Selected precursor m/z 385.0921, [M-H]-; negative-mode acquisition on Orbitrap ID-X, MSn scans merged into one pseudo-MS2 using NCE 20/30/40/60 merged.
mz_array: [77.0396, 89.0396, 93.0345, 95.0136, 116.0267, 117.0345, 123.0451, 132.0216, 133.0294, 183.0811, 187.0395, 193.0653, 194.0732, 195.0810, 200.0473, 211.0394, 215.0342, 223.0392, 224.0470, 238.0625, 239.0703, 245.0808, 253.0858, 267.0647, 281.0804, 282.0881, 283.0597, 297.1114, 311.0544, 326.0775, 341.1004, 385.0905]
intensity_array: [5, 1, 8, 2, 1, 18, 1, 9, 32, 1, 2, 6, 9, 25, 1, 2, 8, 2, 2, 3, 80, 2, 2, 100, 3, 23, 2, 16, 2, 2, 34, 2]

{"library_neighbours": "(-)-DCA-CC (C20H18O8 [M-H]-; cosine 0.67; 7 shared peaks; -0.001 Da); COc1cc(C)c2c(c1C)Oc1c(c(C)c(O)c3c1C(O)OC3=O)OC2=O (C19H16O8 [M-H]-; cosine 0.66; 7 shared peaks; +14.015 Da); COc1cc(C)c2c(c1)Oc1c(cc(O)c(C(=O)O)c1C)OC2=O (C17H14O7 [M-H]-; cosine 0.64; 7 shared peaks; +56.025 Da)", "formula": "C20H18O8", "precursor_ion": "C20H17O8-", "fragments": "341.1004 C19H17O6-, 297.1114 C18H17O4-, 282.0881 C17H14O4-, 267.0647 C16H11O4-, 239.0703 C15H11O3-, 195.0810 C14H11O-, 133.0294 C8H5O2-, 117.0345 C8H5O-", "neutral_losses": "CO2 (carbon dioxide) to 341.1004", "groups": "carboxylic acid, lactone, phenol, methoxy, benzene ring", "smiles": "Oc1c(OC)c(C2=CC(=O)OC2CC(=O)O)cc(OC)c1-c1ccc(O)cc1"}
